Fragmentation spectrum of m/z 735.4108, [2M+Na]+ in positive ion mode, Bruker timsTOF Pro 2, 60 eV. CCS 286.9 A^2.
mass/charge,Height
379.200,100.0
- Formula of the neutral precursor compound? C21H28N2O3
- Parent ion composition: C42H56N4NaO6+
- Assign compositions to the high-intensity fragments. 379.200 C21H28N2NaO3+
